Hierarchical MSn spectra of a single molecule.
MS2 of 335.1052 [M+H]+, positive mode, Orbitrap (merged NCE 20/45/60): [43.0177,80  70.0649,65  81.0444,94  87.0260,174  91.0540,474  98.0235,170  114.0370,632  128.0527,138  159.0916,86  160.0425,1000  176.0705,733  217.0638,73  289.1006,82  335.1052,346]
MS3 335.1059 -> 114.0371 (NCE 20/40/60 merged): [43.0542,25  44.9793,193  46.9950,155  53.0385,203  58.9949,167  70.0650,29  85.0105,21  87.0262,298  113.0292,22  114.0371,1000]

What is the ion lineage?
C16H19N2O4S+ -(C11H11NO4)-> C5H8NS+
State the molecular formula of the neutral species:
C16H18N2O4S
Natural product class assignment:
Amino acids and Peptides > β-lactams > Penicillins
Proposed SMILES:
c1cccc(CC(=O)NC2C(=O)N3C2SC(C)(C)C3C(=O)O)c1
Library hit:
penicillin g
